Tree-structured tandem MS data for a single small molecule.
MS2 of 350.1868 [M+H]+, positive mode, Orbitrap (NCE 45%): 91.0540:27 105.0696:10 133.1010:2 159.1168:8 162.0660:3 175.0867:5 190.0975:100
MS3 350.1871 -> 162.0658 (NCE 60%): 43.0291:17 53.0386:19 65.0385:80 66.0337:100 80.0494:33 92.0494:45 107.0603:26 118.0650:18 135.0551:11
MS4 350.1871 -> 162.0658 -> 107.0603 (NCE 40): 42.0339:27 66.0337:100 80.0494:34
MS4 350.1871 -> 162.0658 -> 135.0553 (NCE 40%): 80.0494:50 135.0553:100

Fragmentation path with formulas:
C21H24N3O2+ -(C13H16O)-> C8H8N3O+ -(C2HNO)-> C6H7N2+
C21H24N3O2+ -(C13H16O)-> C8H8N3O+ -(CHN)-> C7H7N2O+
1. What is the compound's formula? C21H23N3O2
2. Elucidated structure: Cc1cc(=O)c(-c2noc(C(c3ccccc3)C(C)C)n2)c2n1CCC2
